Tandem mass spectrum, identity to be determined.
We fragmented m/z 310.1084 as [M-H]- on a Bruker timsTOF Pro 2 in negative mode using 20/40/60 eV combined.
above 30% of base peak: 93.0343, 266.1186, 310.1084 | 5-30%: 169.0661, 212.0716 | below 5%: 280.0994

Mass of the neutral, [M-H]- basis: 310.1084 + 1.0073 = 311.1157 Da
The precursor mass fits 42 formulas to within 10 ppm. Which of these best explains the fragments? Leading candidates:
C18H17NO4 -0.3 ppm, 99%
C9H19FN5O4P -0.6 ppm, 99%
C8H15F2N7O4 +1.0 ppm, 99%
C10H19ClFN5O3 -1.2 ppm, 99%
C10H21N3O6S +1.8 ppm, 89%
Candidate C18H17NO4 preferred (-0.3 ppm, RDBE 11); candidates such as C8H15F2N7O4 achieve the same coverage only with more heteroatom kinds.
Observed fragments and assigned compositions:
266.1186 C17H16NO2-, loss of carbon dioxide (CO2)
212.0716 C13H10NO2-, loss of C5H6O2
169.0661 C12H9O-, loss of C6H7NO3
93.0343 C6H5O-, loss of C12H11NO3
Assign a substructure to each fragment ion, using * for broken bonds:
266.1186 *C1CCN(C(=O)c2cccc(Oc3ccccc3)c2)C1
212.0716 *N(*)C(=O)c1cccc(Oc2ccccc2)c1
169.0661 *c1cccc(Oc2ccccc2)c1
93.0343 *Oc1ccccc1
Record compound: 1-(3-phenoxybenzoyl)pyrrolidine-3-carboxylic acid [C18H17NO4] O=C(O)C1CCN(C(=O)c2cccc(Oc3ccccc3)c2)C1
